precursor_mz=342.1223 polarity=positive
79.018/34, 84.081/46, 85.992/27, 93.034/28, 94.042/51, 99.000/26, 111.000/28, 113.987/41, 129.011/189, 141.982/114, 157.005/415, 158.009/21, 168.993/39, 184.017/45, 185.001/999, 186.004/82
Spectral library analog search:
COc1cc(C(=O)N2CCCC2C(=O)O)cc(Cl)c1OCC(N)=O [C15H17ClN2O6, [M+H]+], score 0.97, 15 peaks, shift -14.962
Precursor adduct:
[M+H]+
Which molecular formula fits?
C15H20ClN3O4
Canonical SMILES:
O=C(N)COc1c(Cl)cc(C(=O)N2CCCC2CN)cc1OC
Instrument:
Bruker timsTOF Pro 2
CE:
60 eV
CCS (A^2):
187.3
